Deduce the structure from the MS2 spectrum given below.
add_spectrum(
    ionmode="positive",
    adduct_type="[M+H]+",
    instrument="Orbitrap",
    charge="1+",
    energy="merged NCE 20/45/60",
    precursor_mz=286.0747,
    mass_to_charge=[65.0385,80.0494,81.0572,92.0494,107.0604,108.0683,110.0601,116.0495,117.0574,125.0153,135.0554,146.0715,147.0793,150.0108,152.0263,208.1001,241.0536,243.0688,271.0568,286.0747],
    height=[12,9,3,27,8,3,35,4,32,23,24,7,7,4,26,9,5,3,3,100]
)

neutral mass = 285.0669
precursor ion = C15H13ClN3O+
formula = C15H12ClN3O
groups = aniline nitrogen; benzene ring; aryl chloride
smiles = c1(Nc2ncc(-c3ccc(Cl)cc3)o2)cccc(N)c1
name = SIRT7 inhibitor 97491
